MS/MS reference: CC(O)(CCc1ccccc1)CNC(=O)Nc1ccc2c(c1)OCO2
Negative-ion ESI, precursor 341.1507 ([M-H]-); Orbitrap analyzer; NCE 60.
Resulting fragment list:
strong (30-100%): 41.998
medium (5-30%): 95.013, 136.040, 108.045, 65.998, 134.024
weak (0-5%): 107.037, 152.035, 93.034, 90.034
